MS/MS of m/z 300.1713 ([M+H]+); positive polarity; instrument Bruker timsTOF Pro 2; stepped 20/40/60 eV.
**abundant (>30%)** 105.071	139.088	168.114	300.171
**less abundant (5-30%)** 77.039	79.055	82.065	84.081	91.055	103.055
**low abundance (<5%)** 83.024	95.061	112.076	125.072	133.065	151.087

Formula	C17H21N3O2
Smiles	c1(CCC(=O)N2CCCC(c3nc(C)no3)C2)ccccc1
